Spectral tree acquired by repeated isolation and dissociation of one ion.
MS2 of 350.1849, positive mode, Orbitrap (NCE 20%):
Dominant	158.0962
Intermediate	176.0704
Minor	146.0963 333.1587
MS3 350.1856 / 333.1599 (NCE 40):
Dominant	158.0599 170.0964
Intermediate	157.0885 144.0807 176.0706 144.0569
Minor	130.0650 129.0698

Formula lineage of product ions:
C21H24N3O2+, minus H3N gives C21H21N2O2+
Question: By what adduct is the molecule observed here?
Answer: [M+H]+
Question: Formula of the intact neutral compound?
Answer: C21H23N3O2
Question: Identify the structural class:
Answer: Tryptamines and derivatives
Question: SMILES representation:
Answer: Cc1[nH]c2ccccc2c1CCNCc1ccc(C=CC(=O)NO)cc1
Question: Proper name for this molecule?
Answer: Panobinostat
